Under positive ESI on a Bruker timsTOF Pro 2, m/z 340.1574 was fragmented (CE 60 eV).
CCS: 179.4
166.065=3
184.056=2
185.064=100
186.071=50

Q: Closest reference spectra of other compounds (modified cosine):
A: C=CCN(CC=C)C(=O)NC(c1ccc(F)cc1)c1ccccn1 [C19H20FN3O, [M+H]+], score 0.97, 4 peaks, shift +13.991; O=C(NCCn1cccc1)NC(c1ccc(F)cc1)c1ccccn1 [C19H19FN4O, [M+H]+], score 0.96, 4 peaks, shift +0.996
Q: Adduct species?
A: [M+H]+
Q: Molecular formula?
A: C18H18FN5O
Q: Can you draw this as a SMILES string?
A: c1c(F)cccc1C(NC(=O)Nc1cn(C)nc1C)c1ccccn1
